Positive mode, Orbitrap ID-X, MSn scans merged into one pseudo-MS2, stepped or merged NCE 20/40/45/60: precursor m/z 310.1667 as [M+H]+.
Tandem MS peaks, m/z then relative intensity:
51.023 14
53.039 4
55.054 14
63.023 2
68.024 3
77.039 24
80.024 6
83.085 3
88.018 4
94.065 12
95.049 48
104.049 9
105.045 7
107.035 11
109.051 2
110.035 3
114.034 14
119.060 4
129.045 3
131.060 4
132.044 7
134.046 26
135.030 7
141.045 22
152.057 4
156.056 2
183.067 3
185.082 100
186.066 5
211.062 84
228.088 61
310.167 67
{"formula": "C17H19N5O", "groups": "benzene ring; imidazole; pyrimidine", "smiles": "c1nc2nc(Oc3ccccc3)nc(NC3CCCCC3)c2[nH]1"}
